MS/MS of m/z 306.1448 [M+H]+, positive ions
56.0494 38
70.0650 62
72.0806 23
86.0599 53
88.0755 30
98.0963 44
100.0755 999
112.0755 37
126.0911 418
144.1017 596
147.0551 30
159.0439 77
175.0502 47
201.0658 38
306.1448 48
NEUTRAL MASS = 305.1376
FORMULA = C15H19N3O4
FRAGMENTS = 175.0502 C9H7N2O2+, 159.0439 C10H7O2+, 144.1017 C7H14NO2+, 126.0911 C7H12NO+, 100.0755 C5H10NO+, 98.0963 C6H12N+, 86.0599 C4H8NO+, 70.0650 C4H8N+
RDBE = 8
NAME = 1-(4-(1,3,4-oxadiazol-2-yl)phenoxy)-3-morpholinopropan-2-ol
SMILES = OC(COc1ccc(-c2nnco2)cc1)CN1CCOCC1
INSTRUMENT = Orbitrap ID-X
COLLISION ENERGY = NCE 45
